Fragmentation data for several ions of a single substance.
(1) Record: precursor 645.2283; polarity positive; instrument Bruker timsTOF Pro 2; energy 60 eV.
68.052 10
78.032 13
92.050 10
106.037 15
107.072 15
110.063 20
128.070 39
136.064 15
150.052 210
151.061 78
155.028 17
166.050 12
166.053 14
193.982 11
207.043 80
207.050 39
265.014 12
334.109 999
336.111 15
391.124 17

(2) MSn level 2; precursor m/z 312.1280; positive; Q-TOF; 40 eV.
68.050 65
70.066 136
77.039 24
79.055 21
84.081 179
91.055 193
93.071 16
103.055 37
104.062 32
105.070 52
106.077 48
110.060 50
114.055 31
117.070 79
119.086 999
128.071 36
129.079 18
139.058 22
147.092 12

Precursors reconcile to 311.1195 from 645.2283 as [2M+Na]+; 311.1207 from 312.1280 as [M+H]+.
Predicted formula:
C15H21NO4S
Main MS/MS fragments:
from the [M+H]+ precursor, 119.086 C9H11+, 117.070 C9H9+, 84.081 C5H10N+, 70.066 C4H8N+, 68.050 C4H6N+
Which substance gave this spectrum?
3-(N-cyclopropyl-2,4,6-trimethylbenzenesulfonamido)propanoic acid
Resolved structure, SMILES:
Cc1cc(C)c(S(=O)(=O)N(CCC(=O)O)C2CC2)c(C)c1
